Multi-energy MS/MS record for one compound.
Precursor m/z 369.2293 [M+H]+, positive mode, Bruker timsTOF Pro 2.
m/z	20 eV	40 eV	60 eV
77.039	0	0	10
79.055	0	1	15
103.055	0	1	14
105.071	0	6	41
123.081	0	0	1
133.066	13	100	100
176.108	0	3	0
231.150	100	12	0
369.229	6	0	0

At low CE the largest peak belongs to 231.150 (C14H19N2O+); by high CE, 133.066 (C9H9O+) is largest.
1. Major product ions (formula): 231.150 C14H19N2O+, 133.066 C9H9O+, 105.071 C8H9+, 103.055 C8H7+, 79.055 C6H7+, 77.039 C6H5+
2. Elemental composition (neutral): C21H28N4O2
3. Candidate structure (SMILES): CCc1ccc(C(=O)N2CCN(Cc3nc(C4CCCC4)no3)CC2)cc1
